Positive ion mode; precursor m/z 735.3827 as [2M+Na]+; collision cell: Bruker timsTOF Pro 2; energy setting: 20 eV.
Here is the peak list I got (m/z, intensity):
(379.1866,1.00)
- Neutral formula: C18H24N6O2
- Precursor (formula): C36H48N12NaO4+
- What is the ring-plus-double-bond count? 10
